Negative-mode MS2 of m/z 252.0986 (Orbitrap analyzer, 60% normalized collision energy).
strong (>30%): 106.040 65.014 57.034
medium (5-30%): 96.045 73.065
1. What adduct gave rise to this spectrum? [M-H]-
2. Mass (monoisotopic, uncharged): 253.1063
3. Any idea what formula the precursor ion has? C11H14N3O4-
4. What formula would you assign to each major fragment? 57.034 C3H5O-
5. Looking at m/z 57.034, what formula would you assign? C3H5O-
6. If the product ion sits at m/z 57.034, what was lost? C8H9N3O3
7. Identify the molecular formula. C11H15N3O4
8. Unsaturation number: 6
9. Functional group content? carboxylic acid, carbamate, pyrazole
10. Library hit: (R)-5-(TERT-BUTOXYCARBONYL)-2,4,5,6-TETRAHYDROPYRROLO[3,4-C]PYRAZOLE-4-CARBOXYLIC ACID
11. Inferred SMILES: CC(C)(C)OC(=O)N1Cc2[nH]ncc2C1C(=O)O
